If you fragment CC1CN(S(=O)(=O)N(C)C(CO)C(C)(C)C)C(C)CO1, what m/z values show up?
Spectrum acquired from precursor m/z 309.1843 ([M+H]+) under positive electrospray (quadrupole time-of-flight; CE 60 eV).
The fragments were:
68.052=6% C4H6N+; 70.065=97% C4H8N+; 72.057=9% C4H8O+; 72.081=14% C4H10N+
74.059=5% C3H8NO+; 81.072=5% C6H9+; 83.085=12% C6H11+; 84.081=74% C5H10N+
93.997=22% CH4NO2S+; 96.081=5% C6H10N+; 98.097=47% C6H12N+; 100.076=100% C5H10NO+
100.113=7% C6H14N+; 112.077=29% C6H10NO+; 114.092=9% C6H12NO+; 116.107=42% C6H14NO+
Collision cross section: 165.6
